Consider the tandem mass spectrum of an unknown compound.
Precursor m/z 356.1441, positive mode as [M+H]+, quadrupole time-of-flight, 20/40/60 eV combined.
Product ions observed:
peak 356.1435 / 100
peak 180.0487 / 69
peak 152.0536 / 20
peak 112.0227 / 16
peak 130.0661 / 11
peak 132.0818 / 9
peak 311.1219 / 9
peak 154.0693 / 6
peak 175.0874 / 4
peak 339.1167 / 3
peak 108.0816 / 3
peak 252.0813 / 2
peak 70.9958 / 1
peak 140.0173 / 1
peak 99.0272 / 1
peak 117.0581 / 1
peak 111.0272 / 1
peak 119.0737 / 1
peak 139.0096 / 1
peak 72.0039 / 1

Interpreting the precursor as [M+H]+ gives M = 356.1441 - 1.0073, i.e. 355.1368 Da.
Formula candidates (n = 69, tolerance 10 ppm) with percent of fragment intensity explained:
C16H22FN3O3S +0.7 ppm, 100%
C17H26NO3PS -0.8 ppm, 100%
C19H21N3O2S +3.9 ppm, 100%
Candidate C19H21N3O2S preferred (+3.9 ppm, RDBE 11); candidates such as C16H22FN3O3S achieve the same coverage only with more heteroatom kinds.
Interpretation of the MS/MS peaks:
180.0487 C9H10NOS+, loss of C10H12N2O
152.0536 C8H10NS+, loss of C11H12N2O2
132.0818 C9H10N+, loss of C10H12N2O2S
130.0661 C9H8N+, loss of C10H14N2O2S
112.0227 C5H6NS+, loss of C14H16N2O2
Interpreted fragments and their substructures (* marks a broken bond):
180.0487 *C(=O)c1sc(CC2CC2)nc1C
152.0536 *c1sc(CC2CC2)nc1C
132.0818 *C1Cc2ccccc2CN1*
130.0661 *C1Cc2ccccc2CN1*
All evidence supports C19H21N3O2S with the connectivity Cc1nc(CC2CC2)sc1C(=O)N1Cc2ccccc2CC1C(N)=O.
